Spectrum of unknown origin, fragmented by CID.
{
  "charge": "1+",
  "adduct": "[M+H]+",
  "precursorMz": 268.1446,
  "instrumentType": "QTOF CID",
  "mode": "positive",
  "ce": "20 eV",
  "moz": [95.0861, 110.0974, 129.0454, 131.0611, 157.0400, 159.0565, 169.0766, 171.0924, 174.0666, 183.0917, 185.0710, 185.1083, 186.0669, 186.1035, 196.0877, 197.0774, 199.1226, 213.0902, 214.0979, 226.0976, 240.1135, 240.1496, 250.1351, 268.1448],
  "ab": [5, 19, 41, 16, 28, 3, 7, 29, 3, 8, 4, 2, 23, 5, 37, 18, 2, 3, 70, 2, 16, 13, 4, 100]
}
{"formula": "C16H17N3O", "groups": "amide, benzene ring", "smiles": "O=C(c1cnc2ccccc2n1)N(CC1CC1)C1CC1"}
